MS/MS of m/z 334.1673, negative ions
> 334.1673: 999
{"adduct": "[M-H]-", "candidate_formulas": "C19H21N5O (-0.1 ppm), C11H23ClFN9 (-1.0 ppm), C11H25N7O3S (+1.8 ppm), C18H25NO5 (+3.9 ppm), C16H27F2NO2S (+4.5 ppm); 13 CHNOPSFCl formulas within 5 ppm", "formula": "C19H21N5O", "instrument": "Orbitrap ID-X", "collision_energy": "NCE 20%"}
